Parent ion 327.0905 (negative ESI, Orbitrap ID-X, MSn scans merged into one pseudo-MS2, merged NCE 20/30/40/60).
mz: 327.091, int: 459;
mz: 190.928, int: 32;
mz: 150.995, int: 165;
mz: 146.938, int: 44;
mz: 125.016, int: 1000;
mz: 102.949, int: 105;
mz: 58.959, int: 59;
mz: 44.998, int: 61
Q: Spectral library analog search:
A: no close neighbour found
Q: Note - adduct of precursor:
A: [M-H]-
Q: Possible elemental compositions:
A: C18H17ClN2O2 (-0.2 ppm), C10H19Cl2FN6O (-1.1 ppm), C16H13FN4O3 (+1.9 ppm), C12H21FO7S (-4.3 ppm), C11H14ClFN8O (+4.5 ppm); 32 CHNOPSFCl formulas within 5 ppm
Q: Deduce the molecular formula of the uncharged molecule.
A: C18H17ClN2O2
Q: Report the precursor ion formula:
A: C18H16ClN2O2-
Q: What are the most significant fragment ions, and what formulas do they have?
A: 150.995 C8H4ClO-; 125.016 C7H6Cl-
Q: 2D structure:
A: CC(=O)N1CCc2ccc(NC(=O)Cc3ccc(Cl)cc3)cc21
